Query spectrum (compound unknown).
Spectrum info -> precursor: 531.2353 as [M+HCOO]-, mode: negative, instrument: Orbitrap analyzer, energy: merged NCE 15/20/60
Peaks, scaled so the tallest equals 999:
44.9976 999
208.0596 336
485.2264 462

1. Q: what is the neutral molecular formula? C26H34N2O7
2. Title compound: N-[(3,5-DIMETHOXYPHENYL)METHYL]-4-METHYL-1-(3,4,5-TRIMETHOXYBENZOYL)PIPERIDINE-4-CARBOXAMIDE
3. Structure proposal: COc1cc(CNC(=O)C2(C)CCN(C(=O)c3cc(OC)c(OC)c(OC)c3)CC2)cc(OC)c1
